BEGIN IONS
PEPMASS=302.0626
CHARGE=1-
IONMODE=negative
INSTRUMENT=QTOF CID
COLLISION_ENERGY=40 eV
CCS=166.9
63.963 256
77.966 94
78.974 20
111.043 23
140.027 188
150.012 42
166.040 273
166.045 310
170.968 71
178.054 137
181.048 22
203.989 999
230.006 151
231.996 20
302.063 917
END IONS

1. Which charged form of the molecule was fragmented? [M-H]-
2. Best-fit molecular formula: C13H18ClNO3S
3. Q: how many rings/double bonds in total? 5
4. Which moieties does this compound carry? alcohol, sulfonamide, benzene ring, aryl chloride
5. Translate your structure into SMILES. Cc1c(Cl)cccc1S(=O)(=O)NC1CCC(O)CC1
